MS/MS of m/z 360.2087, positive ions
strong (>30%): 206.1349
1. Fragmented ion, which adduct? [M+H]+
2. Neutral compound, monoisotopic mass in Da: 359.2009
3. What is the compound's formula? C20H26FN3O2
4. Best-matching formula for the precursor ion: C20H27FN3O2+
5. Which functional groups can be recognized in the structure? tertiary amine, benzene ring, piperidine, aryl fluoride
6. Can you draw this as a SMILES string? Cc1ccc(F)c(CN2CCCCC2c2nnc(C3CCOCC3)o2)c1
7. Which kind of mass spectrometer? Bruker timsTOF Pro 2
8. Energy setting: 20 eV
9. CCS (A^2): 190.9
